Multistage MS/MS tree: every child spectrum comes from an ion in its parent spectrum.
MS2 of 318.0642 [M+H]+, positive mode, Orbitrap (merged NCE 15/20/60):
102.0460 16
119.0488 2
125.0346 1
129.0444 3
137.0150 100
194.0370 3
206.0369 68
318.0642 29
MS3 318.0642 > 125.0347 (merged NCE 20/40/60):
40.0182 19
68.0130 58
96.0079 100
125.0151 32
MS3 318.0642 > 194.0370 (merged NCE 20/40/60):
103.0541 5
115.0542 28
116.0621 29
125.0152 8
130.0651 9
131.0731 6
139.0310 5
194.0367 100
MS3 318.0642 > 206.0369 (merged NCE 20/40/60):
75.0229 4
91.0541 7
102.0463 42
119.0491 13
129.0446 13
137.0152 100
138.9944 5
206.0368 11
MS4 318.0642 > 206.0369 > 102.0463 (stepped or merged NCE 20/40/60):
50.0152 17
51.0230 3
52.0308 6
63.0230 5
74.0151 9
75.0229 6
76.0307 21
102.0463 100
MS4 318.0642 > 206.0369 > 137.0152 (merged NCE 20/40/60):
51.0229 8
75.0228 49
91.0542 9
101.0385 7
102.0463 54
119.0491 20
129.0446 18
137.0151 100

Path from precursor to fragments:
C15H13ClN3O3+ -(C10H8ClNO)-> C5H5N2O2+
C15H13ClN3O3+ -(C5H4N2O2)-> C10H9ClNO+
C15H13ClN3O3+ -(C4H4N2O2)-> C11H9ClNO+
Formula: C15H12ClN3O3
Smiles: Clc1ccc(-c2oc(CNC(=O)c3cnco3)nc2C)cc1
